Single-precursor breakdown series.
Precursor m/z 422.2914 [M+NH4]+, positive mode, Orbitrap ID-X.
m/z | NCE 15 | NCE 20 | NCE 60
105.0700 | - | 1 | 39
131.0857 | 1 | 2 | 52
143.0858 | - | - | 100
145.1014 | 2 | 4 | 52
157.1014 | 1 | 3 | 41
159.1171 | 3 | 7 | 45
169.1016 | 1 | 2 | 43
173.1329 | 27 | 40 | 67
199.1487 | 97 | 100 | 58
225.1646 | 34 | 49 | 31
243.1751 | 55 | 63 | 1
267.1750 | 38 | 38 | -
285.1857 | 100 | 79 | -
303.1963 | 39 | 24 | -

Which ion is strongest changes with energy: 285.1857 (C19H25O2+) at the low end, 143.0858 (C11H11+) at the high end.
What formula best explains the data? C24H36O5
In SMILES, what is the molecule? CCC(C)C(=O)OC1CC(C)C=C2C=CC(C)C(CCC3CC(O)CC(=O)O3)C21
Identity: lovastatin
Literature-reported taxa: Aspergillus terreus, Monascus ruber, Monascus purpureus and others
